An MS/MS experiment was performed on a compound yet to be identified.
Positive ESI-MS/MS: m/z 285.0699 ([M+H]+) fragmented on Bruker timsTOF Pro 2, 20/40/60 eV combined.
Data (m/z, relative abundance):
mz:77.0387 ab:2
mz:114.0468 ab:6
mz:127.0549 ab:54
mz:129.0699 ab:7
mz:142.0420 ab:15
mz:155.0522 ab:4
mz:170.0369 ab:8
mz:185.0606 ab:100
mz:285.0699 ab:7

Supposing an [M+H]+ ion, M works out to 285.0699 - 1.0073 = 284.0626 Da.
Considering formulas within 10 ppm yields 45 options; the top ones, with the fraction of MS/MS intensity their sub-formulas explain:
C15H12N2O2S +2.4 ppm, 100%
C13H17O3PS -3.4 ppm, 100%
C14H14ClFO3 +3.8 ppm, 100%
C17H10F2O2 -8.0 ppm, 100%
While C15H12N2O2S and C17H10F2O2 explain an equal share of the peaks, the assignment goes to C15H12N2O2S (+2.4 ppm, RDBE 11).
Annotated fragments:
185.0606 C12H9O2+, loss of C3H4N2S
170.0369 C11H6O2+, loss of C4H7N2S
142.0420 C10H6O+, loss of C5H7N2OS
129.0699 C10H9+, loss of C5H4N2O2S
127.0549 C10H7+, loss of C5H6N2O2S
Fragment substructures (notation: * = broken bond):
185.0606 *C(=O)c1cc2ccccc2cc1OC
170.0369 *Oc1cc2ccccc2cc1C(*)=O
142.0420 *Oc1cc2ccccc2cc1*
129.0699 *c1cc2ccccc2cc1*
The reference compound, COc1cc2ccccc2cc1C(=O)Nc1nccs1, has the formula C15H12N2O2S.
